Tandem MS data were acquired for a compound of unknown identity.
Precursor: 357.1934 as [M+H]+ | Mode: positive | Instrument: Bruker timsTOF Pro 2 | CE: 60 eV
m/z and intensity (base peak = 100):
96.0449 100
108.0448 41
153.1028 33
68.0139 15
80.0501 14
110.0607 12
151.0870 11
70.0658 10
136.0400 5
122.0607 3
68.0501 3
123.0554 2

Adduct [M+H]+ -> M = 357.1934 - 1.0073 = 356.1861 Da
formula_candidates=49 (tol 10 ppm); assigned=C19H24N4O3; error=+3.6 ppm; rdbe=10
Key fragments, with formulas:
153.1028 C8H13N2O+, loss of C11H12N2O2
151.0870 C8H11N2O+, loss of C11H14N2O2
110.0607 C6H8NO+, loss of C13H17N3O2
108.0448 C6H6NO+, loss of C13H19N3O2
96.0449 C5H6NO+, loss of C14H19N3O2
80.0501 C5H6N+, loss of C14H19N3O3
68.0139 C3H2NO+, loss of C16H23N3O2
Suggested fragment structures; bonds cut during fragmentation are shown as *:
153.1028 *Oc1ccnc(CN(C)C)c1
151.0870 *Oc1ccnc(CN(C)C)c1
110.0607 *c1conc1C1CC1
108.0448 *c1conc1C1CC1
Structure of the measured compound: [(4-{[1-(3-cyclopropyl-1,2-oxazole-4-carbonyl)pyrrolidin-3-yl]oxy}pyridin-2-yl)methyl]dimethylamine, C19H24N4O3, c1(C2CC2)nocc1C(=O)N1CCC(Oc2ccnc(CN(C)C)c2)C1.
